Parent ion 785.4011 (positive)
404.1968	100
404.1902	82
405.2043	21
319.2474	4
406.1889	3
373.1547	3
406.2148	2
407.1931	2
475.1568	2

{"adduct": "[2M+Na]+", "formula": "C22H27N3O3", "instrument": "Bruker timsTOF Pro 2", "collision_energy": "40 eV", "ccs": "290.1"}
